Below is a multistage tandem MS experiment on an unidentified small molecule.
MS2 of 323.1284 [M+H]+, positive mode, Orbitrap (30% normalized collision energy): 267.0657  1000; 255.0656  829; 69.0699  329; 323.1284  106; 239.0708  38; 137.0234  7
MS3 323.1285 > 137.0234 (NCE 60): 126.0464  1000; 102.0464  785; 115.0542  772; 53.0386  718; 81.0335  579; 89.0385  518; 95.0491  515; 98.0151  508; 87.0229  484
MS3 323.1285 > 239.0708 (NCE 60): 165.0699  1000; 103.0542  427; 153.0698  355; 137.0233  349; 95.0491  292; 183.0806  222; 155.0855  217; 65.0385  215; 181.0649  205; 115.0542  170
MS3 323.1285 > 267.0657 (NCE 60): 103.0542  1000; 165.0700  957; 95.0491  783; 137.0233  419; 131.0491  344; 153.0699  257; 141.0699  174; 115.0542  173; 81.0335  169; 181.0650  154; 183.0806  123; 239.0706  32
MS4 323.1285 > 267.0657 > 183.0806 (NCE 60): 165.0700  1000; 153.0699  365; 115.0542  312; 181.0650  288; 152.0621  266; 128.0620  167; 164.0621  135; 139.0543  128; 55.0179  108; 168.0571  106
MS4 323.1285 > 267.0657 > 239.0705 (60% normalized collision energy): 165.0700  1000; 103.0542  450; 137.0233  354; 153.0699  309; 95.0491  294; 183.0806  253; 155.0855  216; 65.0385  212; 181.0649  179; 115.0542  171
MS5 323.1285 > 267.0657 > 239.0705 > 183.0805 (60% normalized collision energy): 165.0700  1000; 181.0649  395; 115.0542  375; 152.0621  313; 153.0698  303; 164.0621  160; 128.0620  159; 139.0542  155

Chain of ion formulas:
C20H19O4+ -(C5H8O)-> C15H11O3+
C20H19O4+ -(C4H8)-> C16H11O4+ -(CO)-> C15H11O3+ -(C2O2)-> C13H11O+
Elemental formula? C20H18O4
Structural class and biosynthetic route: Shikimates and Phenylpropanoids > Isoflavonoids > Isoflavones
Identify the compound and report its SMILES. CC(C)=CCc1cc(-c2coc3cc(O)ccc3c2=O)ccc1O
Compound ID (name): Neobavaisoflavone
